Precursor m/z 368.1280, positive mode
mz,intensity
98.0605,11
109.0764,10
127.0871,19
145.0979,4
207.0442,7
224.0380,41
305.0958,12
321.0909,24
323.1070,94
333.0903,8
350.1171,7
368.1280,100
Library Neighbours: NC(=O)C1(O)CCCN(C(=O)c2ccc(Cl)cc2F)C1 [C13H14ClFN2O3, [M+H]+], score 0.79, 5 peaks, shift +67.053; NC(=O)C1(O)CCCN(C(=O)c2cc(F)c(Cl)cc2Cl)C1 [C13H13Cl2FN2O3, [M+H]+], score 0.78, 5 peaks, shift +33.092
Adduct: [M+H]+
Neutral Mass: 367.1202
Candidate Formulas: C16H18F5NO3 (+0.1 ppm), C16H21N3O5S (+1.4 ppm), C19H20F3NOS (-2.9 ppm), C11H19ClFN7O4 (+9.8 ppm); 101 CHNOPSFCl formulas within 10 ppm
Formula: C16H21N3O5S
Fragments: 323.1070 C15H19N2O4S+, 321.0909 C15H17N2O4S+, 224.0380 C10H10NO3S+
Neutral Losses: CH3NO (formamide (or NH3 + CO)) to 323.1070
Smiles: N1(S(=O)(=O)c2ccc3c(c2)CCCC(=O)N3)CCC(O)(C(N)=O)CC1
Instrument: Bruker timsTOF Pro 2
Collision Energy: 20 eV
Ccs: 184.6
